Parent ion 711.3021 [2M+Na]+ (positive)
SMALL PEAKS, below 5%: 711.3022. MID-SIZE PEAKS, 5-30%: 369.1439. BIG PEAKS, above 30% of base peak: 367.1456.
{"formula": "C19H24N2O2S", "instrument": "Bruker timsTOF Pro 2", "collision_energy": "20/40/60 eV combined", "ccs": "263.9"}
